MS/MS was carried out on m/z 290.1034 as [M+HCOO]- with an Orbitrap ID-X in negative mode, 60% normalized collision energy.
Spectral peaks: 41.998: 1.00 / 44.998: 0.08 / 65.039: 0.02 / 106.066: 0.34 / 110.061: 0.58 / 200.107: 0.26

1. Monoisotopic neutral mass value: 245.1052
2. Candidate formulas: C14H15NO3 (0.0 ppm), C7H15N7OS (-2.8 ppm), C9H18F3NOS (-3.8 ppm); 8 CHNOPSFCl formulas within 5 ppm
3. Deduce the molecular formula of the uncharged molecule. C14H15NO3
4. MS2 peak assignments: 110.061 C6H8NO-, 106.066 C7H8N-, 44.998 CHO2-, 41.998 CNO-
5. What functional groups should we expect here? carboxylic acid; amide; benzene ring
6. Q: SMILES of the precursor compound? Cc1ccc(NC(=O)C2CC=CC2)cc1C(=O)O
